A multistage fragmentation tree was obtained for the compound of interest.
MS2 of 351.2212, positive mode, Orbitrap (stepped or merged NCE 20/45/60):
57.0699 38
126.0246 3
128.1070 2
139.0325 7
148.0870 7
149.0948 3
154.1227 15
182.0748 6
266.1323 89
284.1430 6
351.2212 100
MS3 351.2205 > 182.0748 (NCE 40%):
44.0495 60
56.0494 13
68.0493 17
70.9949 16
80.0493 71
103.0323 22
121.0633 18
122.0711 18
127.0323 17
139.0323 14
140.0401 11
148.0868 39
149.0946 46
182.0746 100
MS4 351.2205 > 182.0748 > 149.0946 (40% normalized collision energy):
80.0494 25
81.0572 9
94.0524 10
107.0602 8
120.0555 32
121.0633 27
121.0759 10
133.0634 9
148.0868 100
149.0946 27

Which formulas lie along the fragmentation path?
C18H31N4OS+ -(C10H19NO)-> C8H12N3S+ -(HS)-> C8H11N3+
Which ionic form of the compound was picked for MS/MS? [M+H]+. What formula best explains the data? C18H30N4OS. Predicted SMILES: CC(C)(C)C(=O)N1CCN(c2nc(CN3CCCCC3)cs2)CC1. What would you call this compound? 2,2-DIMETHYL-1-(4-{4-[(PIPERIDIN-1-YL)METHYL]-1,3-THIAZOL-2-YL}PIPERAZIN-1-YL)PROPAN-1-ONE.
